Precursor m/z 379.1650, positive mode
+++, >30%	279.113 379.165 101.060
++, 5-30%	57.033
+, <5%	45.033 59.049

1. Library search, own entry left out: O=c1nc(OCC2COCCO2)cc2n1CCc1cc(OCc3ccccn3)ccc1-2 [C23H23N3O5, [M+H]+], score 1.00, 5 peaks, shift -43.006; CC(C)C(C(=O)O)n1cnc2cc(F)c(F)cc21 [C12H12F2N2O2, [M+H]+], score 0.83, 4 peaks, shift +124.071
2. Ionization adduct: [M+H]+
3. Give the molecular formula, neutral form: C22H22N2O4
4. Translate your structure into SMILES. O=c1nc(OCC2COCCO2)cc2n1CCc1cc(C#CC3CC3)ccc1-2
5. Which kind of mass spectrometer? Orbitrap ID-X
6. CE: 20% (normalized)
